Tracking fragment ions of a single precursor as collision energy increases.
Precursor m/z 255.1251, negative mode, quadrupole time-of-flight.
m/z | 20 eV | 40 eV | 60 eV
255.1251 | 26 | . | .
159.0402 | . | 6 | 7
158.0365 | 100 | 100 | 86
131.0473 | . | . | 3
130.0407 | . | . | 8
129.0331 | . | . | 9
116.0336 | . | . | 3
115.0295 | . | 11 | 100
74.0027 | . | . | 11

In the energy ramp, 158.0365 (C8H4N3O-) starts as the base peak and 115.0295 (C7H3N2-) ends as it.
What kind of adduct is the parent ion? [M-H]-
Give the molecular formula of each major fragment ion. 158.0365 C8H4N3O-; 115.0295 C7H3N2-; 74.0027 C5N-
MolecularFormula: C14H16N4O
What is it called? 2-cyano-2-ethyl-N-{1H-pyrrolo[2,3-c]pyridin-5-yl}butanamide
Structure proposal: CCC(C#N)(CC)C(=O)Nc1cc2cc[nH]c2cn1
